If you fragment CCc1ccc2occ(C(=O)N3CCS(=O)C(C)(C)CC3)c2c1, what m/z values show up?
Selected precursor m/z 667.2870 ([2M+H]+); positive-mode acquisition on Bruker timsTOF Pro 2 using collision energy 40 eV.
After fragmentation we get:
**over 30%** 334.1479 [C18H24NO3S+] 266.0855 [C13H16NO3S+]
**5 to 30%** 88.0212 [C3H6NS+] 173.0605 [C11H9O2+] 144.0845 [C7H14NS+]
**up to 5%** 258.1490 [C16H20NO2+] 278.0859 [C14H16NO3S+]
